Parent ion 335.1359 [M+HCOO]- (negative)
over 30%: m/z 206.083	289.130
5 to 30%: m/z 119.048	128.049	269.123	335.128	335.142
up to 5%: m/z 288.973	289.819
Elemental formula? C14H18N4O3. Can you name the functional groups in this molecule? amide; alcohol; pyrrolidine; furan. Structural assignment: C1(O)(Cn2ccnn2)CCN(C(=O)c2c(C)coc2C)C1. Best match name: 1-(2,4-dimethylfuran-3-carbonyl)-3-[(1H-1,2,3-triazol-1-yl)methyl]pyrrolidin-3-ol. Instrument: Bruker timsTOF Pro 2. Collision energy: stepped 20/40/60 eV. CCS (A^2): 176.1.
